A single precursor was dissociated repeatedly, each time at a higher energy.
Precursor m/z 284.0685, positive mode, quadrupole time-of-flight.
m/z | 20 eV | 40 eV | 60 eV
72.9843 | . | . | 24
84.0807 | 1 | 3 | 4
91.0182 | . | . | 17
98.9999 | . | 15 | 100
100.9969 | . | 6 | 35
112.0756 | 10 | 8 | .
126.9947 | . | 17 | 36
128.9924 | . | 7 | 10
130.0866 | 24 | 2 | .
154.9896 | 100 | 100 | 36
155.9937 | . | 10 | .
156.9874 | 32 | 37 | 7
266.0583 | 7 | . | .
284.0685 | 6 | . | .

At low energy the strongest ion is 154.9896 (C7H4ClO2+), but at high energy 98.9999 (C5H4Cl+) outgrows it.
Question: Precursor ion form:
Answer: [M+H]+
Question: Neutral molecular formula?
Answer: C13H14ClNO4
Question: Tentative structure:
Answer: CN(C(=O)c1ccc(O)c(Cl)c1)C1CC(C(=O)O)C1
